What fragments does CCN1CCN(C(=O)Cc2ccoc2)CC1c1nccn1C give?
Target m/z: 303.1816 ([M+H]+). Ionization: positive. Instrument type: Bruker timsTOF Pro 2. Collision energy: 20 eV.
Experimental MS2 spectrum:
LOW (up to 5%): 112.0997 113.1078 217.1453 244.1292 | MID (5 to 30%): 218.1485 | HIGH (over 30%): 83.0605 221.1291 303.1826
CCS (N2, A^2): 164.7
